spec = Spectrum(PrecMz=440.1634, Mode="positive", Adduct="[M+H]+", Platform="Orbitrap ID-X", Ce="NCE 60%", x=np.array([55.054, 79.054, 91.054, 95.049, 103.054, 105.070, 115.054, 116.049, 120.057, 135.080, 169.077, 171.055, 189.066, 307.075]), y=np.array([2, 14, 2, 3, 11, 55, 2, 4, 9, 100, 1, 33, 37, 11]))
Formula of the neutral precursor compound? C23H25N3O4S. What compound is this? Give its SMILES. COc1ccc(CCNC(=O)c2cc(-c3ccccc3)n(C3CCS(=O)(=O)C3)n2)cc1.
